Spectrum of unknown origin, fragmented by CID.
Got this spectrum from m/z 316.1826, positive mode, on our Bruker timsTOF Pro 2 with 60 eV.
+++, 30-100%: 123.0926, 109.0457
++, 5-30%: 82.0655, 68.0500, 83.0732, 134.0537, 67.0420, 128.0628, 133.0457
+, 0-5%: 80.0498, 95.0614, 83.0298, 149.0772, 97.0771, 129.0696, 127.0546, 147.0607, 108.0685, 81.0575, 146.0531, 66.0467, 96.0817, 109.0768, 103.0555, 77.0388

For [M+H]+ the neutral molecule weighs 316.1826 - 1.0073 = 315.1753.
Mass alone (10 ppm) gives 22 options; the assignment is C18H22FN3O, error +2.0 ppm, RDBE 9.
Breaking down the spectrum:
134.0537 C9H7F+, loss of C9H16N3O
133.0457 C9H6F+, loss of C9H17N3O
109.0457 C7H6F+, loss of C11H17N3O; fluorobenzyl
83.0732 C5H9N+, loss of C13H14FN2O
82.0655 C5H8N+, loss of C13H15FN2O
68.0500 C4H6N+, loss of C14H17FN2O
67.0420 C4H5N+, loss of C14H18FN2O
The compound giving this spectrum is 2-(3,5-dimethyl-1H-pyrazol-4-yl)-1-[2-(4-fluorophenyl)pyrrolidin-1-yl]propan-1-one, C18H22FN3O, SMILES Cc1n[nH]c(C)c1C(C)C(=O)N1CCCC1c1ccc(F)cc1.
